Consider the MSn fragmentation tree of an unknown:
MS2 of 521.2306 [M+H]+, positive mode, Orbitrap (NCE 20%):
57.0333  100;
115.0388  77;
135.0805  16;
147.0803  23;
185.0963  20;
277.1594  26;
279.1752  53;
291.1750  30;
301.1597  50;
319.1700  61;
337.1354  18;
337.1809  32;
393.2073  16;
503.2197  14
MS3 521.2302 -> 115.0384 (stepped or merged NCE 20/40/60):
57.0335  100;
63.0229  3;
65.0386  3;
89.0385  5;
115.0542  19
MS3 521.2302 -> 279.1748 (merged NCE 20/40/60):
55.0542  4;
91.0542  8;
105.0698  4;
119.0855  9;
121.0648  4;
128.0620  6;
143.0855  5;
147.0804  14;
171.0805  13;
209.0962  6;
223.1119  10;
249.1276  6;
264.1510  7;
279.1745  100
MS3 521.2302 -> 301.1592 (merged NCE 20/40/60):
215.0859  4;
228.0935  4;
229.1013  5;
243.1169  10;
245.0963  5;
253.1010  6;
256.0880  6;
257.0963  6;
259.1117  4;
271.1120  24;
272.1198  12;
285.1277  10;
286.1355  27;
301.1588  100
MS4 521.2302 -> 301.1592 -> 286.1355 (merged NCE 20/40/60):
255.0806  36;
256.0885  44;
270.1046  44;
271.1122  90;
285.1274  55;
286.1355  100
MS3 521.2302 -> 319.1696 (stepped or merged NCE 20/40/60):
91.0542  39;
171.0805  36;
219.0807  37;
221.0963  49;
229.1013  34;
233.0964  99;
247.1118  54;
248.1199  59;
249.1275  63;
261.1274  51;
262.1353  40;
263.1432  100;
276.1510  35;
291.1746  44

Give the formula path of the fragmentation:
C28H38ClO7+ -(C23H31ClO4)-> C5H7O3+
Formula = C28H37ClO7
Smiles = CCC(=O)OCC(=O)C1(OC(=O)CC)C(C)CC2C3CCC4=CC(=O)C=CC4(C)C3(Cl)C(O)CC21C
Name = Beclomethasone dipropionate
